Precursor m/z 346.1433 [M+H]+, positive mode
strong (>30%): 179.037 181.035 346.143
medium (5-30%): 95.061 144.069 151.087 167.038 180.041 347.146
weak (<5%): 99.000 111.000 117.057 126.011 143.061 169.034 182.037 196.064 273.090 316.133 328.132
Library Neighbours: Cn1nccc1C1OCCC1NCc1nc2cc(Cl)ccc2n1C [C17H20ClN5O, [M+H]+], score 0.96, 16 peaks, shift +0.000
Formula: C17H20ClN5O
Fragments: 179.037 C9H8ClN2+, 167.038 C8H8ClN2+, 151.087 C8H11N2O+
Smiles: Cn1nccc1C1OCCC1NCc1nc2ccc(Cl)cc2n1C
Instrument: Bruker timsTOF Pro 2
Collision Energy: 20/40/60 eV combined
Ccs: 176.0
